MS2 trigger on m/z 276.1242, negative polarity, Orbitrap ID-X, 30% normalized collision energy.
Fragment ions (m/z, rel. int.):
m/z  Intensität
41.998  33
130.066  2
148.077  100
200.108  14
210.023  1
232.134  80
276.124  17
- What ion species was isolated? [M-H]-
- Formulas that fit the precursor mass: C15H19NO4 (+0.2 ppm), C13H21F2NOS (+1.0 ppm), C10H20ClN5O2 (+3.3 ppm), C9H20N5O3P (+4.0 ppm), C8H16F5N5 (-4.0 ppm); 9 CHNOPSFCl formulas within 5 ppm
- Candidate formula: C15H19NO4
- Do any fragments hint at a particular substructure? 41.998 = cyanate
- Substructures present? carboxylic acid; amide; methoxy; benzene ring; pyrrolidine
- Which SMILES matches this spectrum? CCc1ccccc1C(=O)N1CCC(OC)(C(=O)O)C1
